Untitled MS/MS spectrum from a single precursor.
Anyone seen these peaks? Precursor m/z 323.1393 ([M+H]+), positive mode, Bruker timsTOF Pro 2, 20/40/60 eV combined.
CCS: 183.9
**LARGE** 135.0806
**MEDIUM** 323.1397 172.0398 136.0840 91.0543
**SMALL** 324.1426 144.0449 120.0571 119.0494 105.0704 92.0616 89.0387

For [M+H]+ the neutral molecule weighs 323.1393 - 1.0073 = 322.1320.
10 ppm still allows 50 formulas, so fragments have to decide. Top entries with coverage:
C10H20FN6O3P +0.5 ppm, 93%
C19H18N2O3 +0.9 ppm, 91%
C12H15FN8O2 +5.7 ppm, 93%
Result: C19H18N2O3 (+0.9 ppm, RDBE 12). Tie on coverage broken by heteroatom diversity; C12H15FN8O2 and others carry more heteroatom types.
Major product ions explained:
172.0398 C10H6NO2+, loss of C9H13NO
135.0806 C9H11O+, loss of C10H8N2O2
120.0571 C8H8O+, loss of C11H11N2O2
91.0543 C7H7+, loss of C12H12N2O3; benzyl/tropylium
Bond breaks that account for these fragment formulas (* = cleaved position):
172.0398 *C(=O)c1c[nH]c(=O)c2ccccc12
135.0806 *Cc1ccc(OC)c(C)c1
120.0571 *c1ccc(OC)c(C)c1
91.0543 *c1ccc(*)c(C)c1
Assigned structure COc1ccc(CNC(=O)c2c[nH]c(=O)c3ccccc23)cc1C; molecular formula C19H18N2O3.
